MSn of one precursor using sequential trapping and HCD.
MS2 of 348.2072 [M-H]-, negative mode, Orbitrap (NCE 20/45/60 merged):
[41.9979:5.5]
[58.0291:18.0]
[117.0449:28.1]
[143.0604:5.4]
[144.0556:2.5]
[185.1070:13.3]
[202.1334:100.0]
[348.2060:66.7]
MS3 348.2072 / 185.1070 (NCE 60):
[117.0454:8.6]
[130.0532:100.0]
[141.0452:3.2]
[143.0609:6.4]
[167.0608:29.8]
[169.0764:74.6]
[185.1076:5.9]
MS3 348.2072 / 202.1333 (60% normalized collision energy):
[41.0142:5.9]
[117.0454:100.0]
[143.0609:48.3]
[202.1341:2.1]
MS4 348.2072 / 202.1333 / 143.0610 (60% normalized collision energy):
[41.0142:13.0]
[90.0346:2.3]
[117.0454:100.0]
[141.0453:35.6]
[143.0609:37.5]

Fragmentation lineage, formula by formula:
C22H26N3O-, minus C10H13NO gives C12H13N2-
Question: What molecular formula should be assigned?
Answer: C22H27N3O
Question: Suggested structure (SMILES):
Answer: CC(C)CC(NC(=O)CCCc1ccccc1)c1nc2ccccc2[nH]1
